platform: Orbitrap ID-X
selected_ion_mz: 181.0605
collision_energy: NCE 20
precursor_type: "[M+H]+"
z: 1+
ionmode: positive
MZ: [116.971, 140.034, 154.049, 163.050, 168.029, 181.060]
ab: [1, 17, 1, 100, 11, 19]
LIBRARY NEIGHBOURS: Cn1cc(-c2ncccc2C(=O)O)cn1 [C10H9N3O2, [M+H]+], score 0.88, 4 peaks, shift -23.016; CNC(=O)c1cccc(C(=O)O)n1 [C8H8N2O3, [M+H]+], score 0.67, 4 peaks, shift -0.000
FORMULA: C8H8N2O3
FRAGMENTS: 163.050 C8H7N2O2+
RDBE: 6
SMILES: CNC(=O)c1ccc(C(=O)O)cn1
